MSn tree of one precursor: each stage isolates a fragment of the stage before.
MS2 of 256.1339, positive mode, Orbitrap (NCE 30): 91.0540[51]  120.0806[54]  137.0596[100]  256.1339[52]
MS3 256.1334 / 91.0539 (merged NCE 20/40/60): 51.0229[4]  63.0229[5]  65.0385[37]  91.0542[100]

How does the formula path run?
C16H18NO2+, minus C9H11NO2 gives C7H7+
adduct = [M+H]+
formula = C16H17NO2
smiles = Oc1cc2c(cc1O)C(c1ccccc1)CNCC2
